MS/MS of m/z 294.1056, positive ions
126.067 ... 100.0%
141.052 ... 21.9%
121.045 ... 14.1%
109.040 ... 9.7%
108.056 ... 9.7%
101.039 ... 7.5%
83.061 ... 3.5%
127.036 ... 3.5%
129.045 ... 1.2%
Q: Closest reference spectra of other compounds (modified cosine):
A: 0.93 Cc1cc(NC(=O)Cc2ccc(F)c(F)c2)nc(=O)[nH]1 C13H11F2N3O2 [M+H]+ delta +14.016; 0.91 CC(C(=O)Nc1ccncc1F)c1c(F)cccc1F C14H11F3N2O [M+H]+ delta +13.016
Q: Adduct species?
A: [M+H]+
Q: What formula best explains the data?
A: C14H13F2N3O2
Q: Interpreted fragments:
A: 141.052 C8H7F2+; 126.067 C5H8N3O+; 121.045 C8H6F+; 108.056 C5H6N3+; 83.061 C4H7N2+
Q: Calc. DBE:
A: 9
Q: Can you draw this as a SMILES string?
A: Cc1cc(NC(=O)CCc2cc(F)ccc2F)nc(=O)[nH]1
Q: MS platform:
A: Bruker timsTOF Pro 2
Q: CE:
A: 40 eV
Q: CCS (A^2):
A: 164.9
